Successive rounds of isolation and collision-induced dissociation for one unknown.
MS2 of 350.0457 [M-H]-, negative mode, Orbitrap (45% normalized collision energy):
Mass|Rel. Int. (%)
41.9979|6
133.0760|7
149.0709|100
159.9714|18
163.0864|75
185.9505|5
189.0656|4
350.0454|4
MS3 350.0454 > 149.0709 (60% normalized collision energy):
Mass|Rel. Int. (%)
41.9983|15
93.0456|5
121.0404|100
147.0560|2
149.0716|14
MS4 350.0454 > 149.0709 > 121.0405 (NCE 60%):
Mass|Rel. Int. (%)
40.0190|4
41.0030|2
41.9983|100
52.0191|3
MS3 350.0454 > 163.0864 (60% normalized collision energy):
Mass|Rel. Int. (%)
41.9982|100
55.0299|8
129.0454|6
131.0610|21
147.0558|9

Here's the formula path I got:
C16H14Cl2N3O2- -(C8H5Cl2NO)-> C8H9N2O- -(C2H4)-> C6H5N2O-
C16H14Cl2N3O2- -(C7H3Cl2NO)-> C9H11N2O-
1. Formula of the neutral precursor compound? C16H15Cl2N3O2
2. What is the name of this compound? N-(3,4-dichlorophenyl)-2-(4-oxo-3,4,5,6,7,8-hexahydroquinazolin-3-yl)acetamide
3. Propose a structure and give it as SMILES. O=C(Cn1cnc2c(c1=O)CCCC2)Nc1ccc(Cl)c(Cl)c1
